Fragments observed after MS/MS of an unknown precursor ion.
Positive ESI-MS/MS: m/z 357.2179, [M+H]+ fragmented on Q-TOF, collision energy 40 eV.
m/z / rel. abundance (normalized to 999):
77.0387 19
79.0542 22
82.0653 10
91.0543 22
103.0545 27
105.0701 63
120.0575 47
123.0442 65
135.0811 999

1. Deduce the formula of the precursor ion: C21H29N2O3+
2. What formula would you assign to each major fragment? 135.0811 C9H11O+, 123.0442 C7H7O2+, 120.0575 C8H8O+, 105.0701 C8H9+
3. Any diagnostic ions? 91.0543 = benzyl/tropylium
4. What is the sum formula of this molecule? C21H28N2O3
5. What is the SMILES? COc1cc(CN2CCC(NC(=O)c3cc(C)oc3C)CC2)ccc1C
